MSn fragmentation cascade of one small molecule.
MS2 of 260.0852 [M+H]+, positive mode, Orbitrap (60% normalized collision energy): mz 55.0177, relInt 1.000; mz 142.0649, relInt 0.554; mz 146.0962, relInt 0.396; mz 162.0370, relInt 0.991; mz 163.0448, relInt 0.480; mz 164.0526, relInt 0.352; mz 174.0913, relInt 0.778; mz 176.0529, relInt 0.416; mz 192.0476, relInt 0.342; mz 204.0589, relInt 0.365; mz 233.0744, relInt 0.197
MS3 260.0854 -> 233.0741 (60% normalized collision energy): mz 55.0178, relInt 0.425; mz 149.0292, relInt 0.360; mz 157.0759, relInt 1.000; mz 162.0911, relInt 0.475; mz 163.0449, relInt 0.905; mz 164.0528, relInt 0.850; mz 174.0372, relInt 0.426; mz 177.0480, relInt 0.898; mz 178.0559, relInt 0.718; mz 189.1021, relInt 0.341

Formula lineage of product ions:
C13H14N3OS+ -(CHN)-> C12H13N2OS+
Based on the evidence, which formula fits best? C13H13N3OS. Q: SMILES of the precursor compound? C1Cc2cc(-c3csc(N)n3)ccc2N(C)C1=O.
